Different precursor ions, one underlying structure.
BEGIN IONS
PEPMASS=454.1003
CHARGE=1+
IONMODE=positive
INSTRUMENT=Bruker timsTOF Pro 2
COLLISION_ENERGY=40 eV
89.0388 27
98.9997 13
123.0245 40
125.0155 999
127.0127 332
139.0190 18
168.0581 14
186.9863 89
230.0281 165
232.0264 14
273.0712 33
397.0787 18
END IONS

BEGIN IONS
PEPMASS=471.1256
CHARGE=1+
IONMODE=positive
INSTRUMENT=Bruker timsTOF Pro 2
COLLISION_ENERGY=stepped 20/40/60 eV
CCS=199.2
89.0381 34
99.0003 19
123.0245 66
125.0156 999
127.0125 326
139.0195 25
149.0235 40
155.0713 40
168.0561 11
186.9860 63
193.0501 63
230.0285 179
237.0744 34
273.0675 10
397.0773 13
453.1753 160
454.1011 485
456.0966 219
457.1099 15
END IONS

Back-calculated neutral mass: 453.0930 from 454.1003 as [M+H]+; 453.0918 from 471.1256 as [M+NH4]+.
FORMULA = C20H21ClFN3O4S
FRAGMENTS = from the [M+H]+ precursor, 230.0281 C9H9FNO3S+, 186.9863 C7H4FO3S+, 125.0155 C7H6Cl+, 123.0245 C7H4FO+
SMILES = CCNS(=O)(=O)c1ccc(F)c(C(=O)N2CCN(Cc3cccc(Cl)c3)C(=O)C2)c1
